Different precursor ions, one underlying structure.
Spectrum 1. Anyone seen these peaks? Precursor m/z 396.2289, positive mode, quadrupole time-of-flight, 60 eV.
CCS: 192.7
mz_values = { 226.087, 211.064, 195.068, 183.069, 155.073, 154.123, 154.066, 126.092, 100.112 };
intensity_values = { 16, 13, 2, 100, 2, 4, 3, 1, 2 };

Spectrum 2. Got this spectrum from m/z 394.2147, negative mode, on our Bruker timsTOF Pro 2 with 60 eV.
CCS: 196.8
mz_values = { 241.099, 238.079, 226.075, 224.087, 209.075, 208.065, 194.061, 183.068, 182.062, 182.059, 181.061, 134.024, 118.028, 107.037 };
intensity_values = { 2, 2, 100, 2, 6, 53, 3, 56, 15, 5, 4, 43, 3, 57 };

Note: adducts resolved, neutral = 395.2216 from 396.2289 as [M+H]+; 395.2220 from 394.2147 as [M-H]-.
FORMULA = C23H29N3O3
FRAGMENTS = from the [M-H]- precursor, 226.075 C13H10N2O2-; 208.065 C13H8N2O-; 183.068 C12H9NO-; 182.062 C12H8NO-; 107.037 C6H5NO-
SMILES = c1(C(=O)NCCC(=O)N2CCCCCC2)ccccc1Nc1ccc(OC)cc1
